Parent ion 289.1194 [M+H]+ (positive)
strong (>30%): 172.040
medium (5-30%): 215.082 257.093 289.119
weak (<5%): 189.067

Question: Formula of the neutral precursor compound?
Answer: C15H16N2O4
Question: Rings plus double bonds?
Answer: 9
Question: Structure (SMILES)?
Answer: COC(=O)CC(C)NC(=O)c1ccc(-c2cnco2)cc1
Question: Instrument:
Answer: Bruker timsTOF Pro 2
Question: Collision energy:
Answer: 20 eV
Question: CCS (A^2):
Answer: 168.6
